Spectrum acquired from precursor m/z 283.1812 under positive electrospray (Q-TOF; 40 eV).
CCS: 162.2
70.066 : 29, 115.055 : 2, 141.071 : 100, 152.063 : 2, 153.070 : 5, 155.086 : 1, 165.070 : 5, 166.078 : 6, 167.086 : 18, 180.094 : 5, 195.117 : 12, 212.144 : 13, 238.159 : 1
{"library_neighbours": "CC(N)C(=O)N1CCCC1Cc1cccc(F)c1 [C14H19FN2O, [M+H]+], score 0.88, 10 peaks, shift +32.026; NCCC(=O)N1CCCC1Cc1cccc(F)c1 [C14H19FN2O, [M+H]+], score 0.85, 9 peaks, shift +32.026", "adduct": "[M+H]+", "formula": "C18H22N2O", "fragments": "212.144 C15H18N+, 195.117 C15H15+, 167.086 C13H11+, 141.071 C11H9+, 70.066 C4H8N+", "diagnostic_ions": "70.066 = pyrrolinium (proline/pyrrolidine immonium)", "smiles": "CC(N)C(=O)N1CCCC1Cc1ccc2ccccc2c1"}
